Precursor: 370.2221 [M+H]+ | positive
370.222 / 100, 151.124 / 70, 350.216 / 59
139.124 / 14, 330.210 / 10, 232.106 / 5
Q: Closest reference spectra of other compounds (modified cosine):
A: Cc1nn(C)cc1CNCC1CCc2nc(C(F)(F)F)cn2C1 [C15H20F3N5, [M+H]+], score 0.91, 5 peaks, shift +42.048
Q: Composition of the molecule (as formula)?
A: C18H26F3N5
Q: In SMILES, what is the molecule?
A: CCCn1nc(C)c(CNCC2CCc3nc(C(F)(F)F)cn3C2)c1C
Q: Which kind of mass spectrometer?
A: Bruker timsTOF Pro 2
Q: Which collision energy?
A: 20 eV
Q: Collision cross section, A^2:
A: 175.8
